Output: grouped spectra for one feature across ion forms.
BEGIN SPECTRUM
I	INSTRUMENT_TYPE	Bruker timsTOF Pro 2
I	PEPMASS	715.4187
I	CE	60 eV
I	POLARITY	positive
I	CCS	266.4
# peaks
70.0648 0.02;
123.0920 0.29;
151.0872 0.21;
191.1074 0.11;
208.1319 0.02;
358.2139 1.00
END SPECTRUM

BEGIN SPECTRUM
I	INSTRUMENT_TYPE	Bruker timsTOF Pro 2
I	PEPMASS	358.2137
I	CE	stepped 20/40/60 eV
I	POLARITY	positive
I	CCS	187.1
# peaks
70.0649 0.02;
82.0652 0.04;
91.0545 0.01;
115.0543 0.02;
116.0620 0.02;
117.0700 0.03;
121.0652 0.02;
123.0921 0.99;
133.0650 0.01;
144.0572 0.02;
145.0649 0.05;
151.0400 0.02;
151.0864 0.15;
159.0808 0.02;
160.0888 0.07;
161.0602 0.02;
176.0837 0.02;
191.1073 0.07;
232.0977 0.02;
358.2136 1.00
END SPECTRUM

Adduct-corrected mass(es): 357.2057 from 715.4187 as [2M+H]+; 357.2064 from 358.2137 as [M+H]+.
Best-fit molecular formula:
C20H27N3O3
Major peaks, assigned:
from the [2M+H]+ precursor, 358.2139 C20H28N3O3+; 191.1074 C12H15O2+; 151.0872 C8H11N2O+; 123.0920 C7H11N2+
Assigned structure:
COc1ccc(C2CCCN2C(=O)Cc2c(C)nn(C)c2C)cc1OC
